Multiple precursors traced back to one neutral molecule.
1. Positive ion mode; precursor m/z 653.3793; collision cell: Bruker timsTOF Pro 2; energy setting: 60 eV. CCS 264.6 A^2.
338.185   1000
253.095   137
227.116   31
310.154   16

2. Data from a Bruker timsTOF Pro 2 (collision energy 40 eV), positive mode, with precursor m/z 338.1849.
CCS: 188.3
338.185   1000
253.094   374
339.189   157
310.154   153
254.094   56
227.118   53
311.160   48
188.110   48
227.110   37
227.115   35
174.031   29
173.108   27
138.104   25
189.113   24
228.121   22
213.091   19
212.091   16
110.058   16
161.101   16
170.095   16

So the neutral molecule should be 315.1950 from 653.3793 as [2M+Na]+; 315.1957 from 338.1849 as [M+Na]+.
1. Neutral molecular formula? C18H25N3O2
2. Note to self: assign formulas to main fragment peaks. from the [2M+Na]+ precursor, 338.185 C18H25N3NaO2+; 253.095 C13H14N2NaO2+; 227.116 C12H16N2NaO+
3. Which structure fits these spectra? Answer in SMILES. O=C(NCC1CCC1)NC(CN1CCCC1=O)c1ccccc1
4. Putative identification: 3-(cyclobutylmethyl)-1-[2-(2-oxopyrrolidin-1-yl)-1-phenylethyl]urea
